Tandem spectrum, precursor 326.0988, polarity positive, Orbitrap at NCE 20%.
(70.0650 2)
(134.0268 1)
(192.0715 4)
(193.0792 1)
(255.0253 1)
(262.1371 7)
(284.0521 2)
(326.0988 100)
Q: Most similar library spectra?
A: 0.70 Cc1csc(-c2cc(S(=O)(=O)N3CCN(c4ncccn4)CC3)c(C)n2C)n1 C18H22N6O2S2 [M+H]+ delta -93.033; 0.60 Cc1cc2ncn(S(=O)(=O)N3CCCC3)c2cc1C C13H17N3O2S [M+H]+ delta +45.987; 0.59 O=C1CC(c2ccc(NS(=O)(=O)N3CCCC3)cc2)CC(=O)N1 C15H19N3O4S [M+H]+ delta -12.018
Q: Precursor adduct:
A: [M+H]+
Q: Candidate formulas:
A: C10H15F3N5O2P (-0.1 ppm), C14H19N3O2S2 (-1.1 ppm), C12H13F2N7S (-1.8 ppm), C22H15NS (-3.1 ppm), C16H14F3NO3 (-3.2 ppm); 31 CHNOPSFCl formulas within 5 ppm
Q: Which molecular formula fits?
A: C14H19N3O2S2
Q: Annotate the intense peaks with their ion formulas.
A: 192.0715 C10H12N2S+
Q: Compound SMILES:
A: CCCn1nccc1-c1csc(S(=O)(=O)N2CCCC2)c1
Q: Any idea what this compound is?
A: 1-PROPYL-5-[5-(PYRROLIDINE-1-SULFONYL)THIOPHEN-3-YL]-1H-PYRAZOLE
